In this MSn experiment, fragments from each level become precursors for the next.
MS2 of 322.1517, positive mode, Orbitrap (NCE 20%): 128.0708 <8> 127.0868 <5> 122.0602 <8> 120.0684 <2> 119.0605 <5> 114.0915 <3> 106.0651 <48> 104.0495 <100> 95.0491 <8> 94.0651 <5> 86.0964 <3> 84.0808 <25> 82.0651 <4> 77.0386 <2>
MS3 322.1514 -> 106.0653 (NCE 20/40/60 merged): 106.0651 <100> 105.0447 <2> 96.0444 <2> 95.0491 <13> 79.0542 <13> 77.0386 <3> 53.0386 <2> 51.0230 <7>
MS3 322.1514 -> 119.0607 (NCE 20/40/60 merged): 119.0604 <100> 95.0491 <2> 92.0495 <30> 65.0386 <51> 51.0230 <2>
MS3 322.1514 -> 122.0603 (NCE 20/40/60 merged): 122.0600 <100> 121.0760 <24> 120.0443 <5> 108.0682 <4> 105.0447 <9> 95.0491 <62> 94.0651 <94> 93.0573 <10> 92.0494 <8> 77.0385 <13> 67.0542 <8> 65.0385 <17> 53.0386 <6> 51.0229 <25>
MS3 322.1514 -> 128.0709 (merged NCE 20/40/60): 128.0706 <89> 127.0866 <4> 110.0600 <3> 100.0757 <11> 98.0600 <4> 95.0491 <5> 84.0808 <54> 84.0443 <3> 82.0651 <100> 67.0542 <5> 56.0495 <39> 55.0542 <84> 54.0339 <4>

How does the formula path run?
C14H20N5O4+ -(C7H12N4O4)-> C7H8N+
C14H20N5O4+ -(C7H13N3O4)-> C7H7N2+
C14H20N5O4+ -(C7H12N4O3)-> C7H8NO+
C14H20N5O4+ -(C8H10N4O2)-> C6H10NO2+
1. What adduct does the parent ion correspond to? [M+H]+
2. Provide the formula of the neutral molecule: C14H19N5O4
3. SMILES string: [N-]=[N+]=Nc1ccccc1COC(=O)NCCCCC(N)C(=O)O
